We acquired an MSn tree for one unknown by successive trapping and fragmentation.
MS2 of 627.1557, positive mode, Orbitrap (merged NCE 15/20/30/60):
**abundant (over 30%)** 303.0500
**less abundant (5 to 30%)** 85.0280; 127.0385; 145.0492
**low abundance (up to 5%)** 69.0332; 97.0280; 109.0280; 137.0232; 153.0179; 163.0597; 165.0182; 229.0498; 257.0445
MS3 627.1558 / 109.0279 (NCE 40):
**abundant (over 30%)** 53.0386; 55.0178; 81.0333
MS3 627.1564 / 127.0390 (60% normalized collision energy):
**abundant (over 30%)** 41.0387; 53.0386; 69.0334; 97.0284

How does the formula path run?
C27H31O17+, minus C21H26O15 gives C6H5O2+
C27H31O17+, minus C21H24O14 gives C6H7O3+
1. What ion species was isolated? [M+H]+
2. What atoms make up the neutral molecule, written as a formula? C27H30O17
3. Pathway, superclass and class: Shikimates and Phenylpropanoids; Flavonoids
4. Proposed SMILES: O=c1c(OC2OC(CO)C(OC3OC(CO)C(O)C(O)C3O)C(O)C2O)c(-c2ccc(O)c(O)c2)oc2cc(O)cc(O)c12
